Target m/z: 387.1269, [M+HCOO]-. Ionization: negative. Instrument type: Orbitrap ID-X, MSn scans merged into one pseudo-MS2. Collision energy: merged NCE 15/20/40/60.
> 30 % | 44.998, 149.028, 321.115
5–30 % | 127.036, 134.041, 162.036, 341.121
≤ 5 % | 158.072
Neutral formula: C18H16F2N4O. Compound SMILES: Fc1cc(F)ccc1CC(=O)NCc1ccnc(-c2cnn(C)c2)c1.
